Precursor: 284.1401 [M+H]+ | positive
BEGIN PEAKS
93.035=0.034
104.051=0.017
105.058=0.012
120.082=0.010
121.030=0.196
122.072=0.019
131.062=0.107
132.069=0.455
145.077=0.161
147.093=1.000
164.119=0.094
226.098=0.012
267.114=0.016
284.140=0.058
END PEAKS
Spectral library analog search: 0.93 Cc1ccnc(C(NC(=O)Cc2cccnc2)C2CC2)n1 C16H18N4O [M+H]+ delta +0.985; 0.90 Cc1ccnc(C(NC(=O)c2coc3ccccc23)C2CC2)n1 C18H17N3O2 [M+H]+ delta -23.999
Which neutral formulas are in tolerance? C16H17N3O2 (+2.6 ppm), C14H22NO3P (-3.2 ppm), C8H21N5O4S (+4.9 ppm), C11H17F4N3O (+7.2 ppm), C11H23FNO4P (-7.2 ppm); 20 CHNOPSFCl formulas within 10 ppm
What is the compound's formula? C16H17N3O2
Note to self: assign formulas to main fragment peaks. 164.119 C9H14N3+; 147.093 C9H11N2+; 145.077 C9H9N2+; 132.069 C8H8N2+; 131.062 C8H7N2+; 121.030 C7H5O2+; 93.035 C6H5O+
Predicted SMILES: C1CC1C(NC(=O)c1ccccc1O)c1nccc(C)n1
Instrument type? Bruker timsTOF Pro 2
Energy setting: 20/40/60 eV combined
CCS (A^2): 165.9
